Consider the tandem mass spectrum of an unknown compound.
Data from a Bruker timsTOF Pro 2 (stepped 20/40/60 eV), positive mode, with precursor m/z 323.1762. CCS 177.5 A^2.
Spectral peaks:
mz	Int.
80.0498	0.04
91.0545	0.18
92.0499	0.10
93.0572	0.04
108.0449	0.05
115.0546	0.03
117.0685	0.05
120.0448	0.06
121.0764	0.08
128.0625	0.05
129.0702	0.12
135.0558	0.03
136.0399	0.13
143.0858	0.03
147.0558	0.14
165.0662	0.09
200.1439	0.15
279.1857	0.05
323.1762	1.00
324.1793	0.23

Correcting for [M+H]+, the parent compound comes out at 323.1762 - 1.0073 = 322.1689 Da.
Within 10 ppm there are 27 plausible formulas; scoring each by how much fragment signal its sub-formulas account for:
C17H23FN2O3 -1.1 ppm, 80%
C20H22N2O2 +2.5 ppm, 83%
C15H23ClN6 +5.1 ppm, 63%
C13H19FN8O +7.3 ppm, 67%
C17H26N2O2S -8.0 ppm, 80%
Formula C20H22N2O2 matches the most product ion signal (+2.5 ppm, 11 rings plus double bonds).
Working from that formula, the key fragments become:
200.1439 C14H18N+, loss of C6H5NO2
165.0662 C8H9N2O2+, loss of C12H14
147.0558 C8H7N2O+, loss of C12H16O
136.0399 C7H6NO2+, loss of C13H17N
129.0702 C10H9+, loss of C10H14N2O2
121.0764 C7H9N2+, loss of C13H14O2
120.0448 C7H6NO+, loss of C13H17NO
92.0499 C6H6N+, loss of C14H17NO2
91.0545 C7H7+, loss of C13H16N2O2; benzyl/tropylium
Q: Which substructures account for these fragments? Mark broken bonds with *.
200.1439 *CN1CC(c2ccccc2)C2(CCC2)C1
136.0399 *Cc1ncccc1C(=O)O
120.0448 *Cc1ncccc1C(*)=O
92.0499 *Cc1ncccc1*
ID: O=C(O)c1cccnc1CN1CC(c2ccccc2)C2(CCC2)C1  FORMULA: C20H22N2O2
